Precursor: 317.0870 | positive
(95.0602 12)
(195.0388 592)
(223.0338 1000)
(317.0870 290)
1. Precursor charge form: [M+H]+
2. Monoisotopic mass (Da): 316.0794
3. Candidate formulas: C9H12F4N4O4 (+0.8 ppm), C15H13FN4OS (+1.0 ppm), C14H15ClF2N2O2 (+2.3 ppm), C19H18Cl2 (+3.7 ppm); 30 CHNOPSFCl formulas within 5 ppm
4. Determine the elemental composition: C15H13FN4OS
5. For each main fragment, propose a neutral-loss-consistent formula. 223.0338 C10H8FN2OS+; 195.0388 C9H8FN2S+
6. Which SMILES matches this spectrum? CN(CC(=O)Nc1cccnc1)c1nc2c(F)cccc2s1
7. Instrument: Orbitrap ID-X
8. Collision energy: NCE 20%
